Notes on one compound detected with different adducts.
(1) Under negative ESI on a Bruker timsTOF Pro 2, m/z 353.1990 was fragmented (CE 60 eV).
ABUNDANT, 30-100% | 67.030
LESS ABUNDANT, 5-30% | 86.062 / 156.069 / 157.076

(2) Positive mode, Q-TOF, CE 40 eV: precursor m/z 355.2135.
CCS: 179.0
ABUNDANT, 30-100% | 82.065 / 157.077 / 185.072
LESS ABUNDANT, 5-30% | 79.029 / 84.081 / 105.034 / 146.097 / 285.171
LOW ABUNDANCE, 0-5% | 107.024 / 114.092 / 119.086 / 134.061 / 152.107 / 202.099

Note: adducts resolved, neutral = 354.2063 from 353.1990 as [M-H]-; 354.2062 from 355.2135 as [M+H]+.
Q: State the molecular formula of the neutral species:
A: C20H26N4O2
Q: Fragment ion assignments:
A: from the [M-H]- precursor, 157.076 C10H9N2-; 156.069 C10H8N2-; 86.062 C4H8NO-; 67.030 C3H3N2-
Q: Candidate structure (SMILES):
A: CC(C)C(=O)N1CCC(NC(=O)c2ccc(Cn3cccn3)cc2)CC1
